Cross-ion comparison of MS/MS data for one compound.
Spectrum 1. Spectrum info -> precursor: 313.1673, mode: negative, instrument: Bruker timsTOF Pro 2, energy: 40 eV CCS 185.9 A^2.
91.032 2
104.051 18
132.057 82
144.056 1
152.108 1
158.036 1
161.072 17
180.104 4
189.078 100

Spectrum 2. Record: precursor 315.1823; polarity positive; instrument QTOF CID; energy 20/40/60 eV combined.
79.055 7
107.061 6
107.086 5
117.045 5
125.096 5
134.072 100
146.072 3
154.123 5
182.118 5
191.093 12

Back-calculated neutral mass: 314.1746 from 313.1673 as [M-H]-; 314.1750 from 315.1823 as [M+H]+.
FORMULA	C17H22N4O2
FRAGMENTS	from the [M+H]+ precursor, 191.093 C9H11N4O+, 154.123 C9H16NO+, 134.072 C7H8N3+, 107.061 C6H7N2+, 79.055 C6H7+
SMILES	O=C(CCC1CCCC1)NCC(=O)Nc1ccc2c[nH]nc2c1
